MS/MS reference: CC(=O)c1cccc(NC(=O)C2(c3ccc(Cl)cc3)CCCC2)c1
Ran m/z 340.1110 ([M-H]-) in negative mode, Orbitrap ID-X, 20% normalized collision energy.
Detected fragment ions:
msms = [
    (126.9956,3),
    (160.0404,3),
    (175.0320,2),
    (177.0477,46),
    (179.0634,19),
    (340.1118,100)
]
